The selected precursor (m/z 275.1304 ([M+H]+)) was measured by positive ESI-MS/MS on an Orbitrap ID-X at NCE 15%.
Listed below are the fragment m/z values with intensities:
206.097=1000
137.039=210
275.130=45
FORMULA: C14H15FN4O
FRAGMENTS: 206.097 C12H13FNO+; 137.039 C8H6FO+
GROUPS: amide; benzene ring; aryl fluoride
SMILES: Cc1cc(C(=O)NC2CC(n3cncn3)C2)ccc1F
